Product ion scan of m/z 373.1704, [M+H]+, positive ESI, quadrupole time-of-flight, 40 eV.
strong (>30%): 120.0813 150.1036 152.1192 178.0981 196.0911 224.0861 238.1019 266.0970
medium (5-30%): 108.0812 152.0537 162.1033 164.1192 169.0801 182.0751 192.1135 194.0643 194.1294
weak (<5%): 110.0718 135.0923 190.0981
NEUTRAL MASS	372.1620
FORMULA	C19H24N4O2S
PRECURSOR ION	C19H25N4O2S+
FRAGMENTS	238.1019 C11H16N3OS+, 224.0861 C10H14N3OS+, 178.0981 C9H12N3O+, 152.1192 C8H14N3+, 150.1036 C8H12N3+
SMILES	C1CCCc2c1nn(C)c2NC(=O)CSCC(=O)Nc1cccc(C)c1
